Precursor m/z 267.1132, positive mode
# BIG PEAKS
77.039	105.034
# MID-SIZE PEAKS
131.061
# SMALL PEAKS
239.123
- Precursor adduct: [M+H-H2O]+
- Possible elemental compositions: C16H16N2O3 (+1.4 ppm), C11H22FO5P (-8.4 ppm), C9H21N2O6P (+9.7 ppm); 33 CHNOPSFCl formulas within 10 ppm
- Top-ranked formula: C16H16N2O3
- Precursor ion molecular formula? C16H15N2O2+
- In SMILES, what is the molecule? c1ccc(NC(=O)COC)c(NC(=O)c2ccccc2)c1
- Record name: N-[2-(2-methoxyacetamido)phenyl]benzamide
- Instrument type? Bruker timsTOF Pro 2
- Which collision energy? 20/40/60 eV combined
- CCS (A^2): 157.3
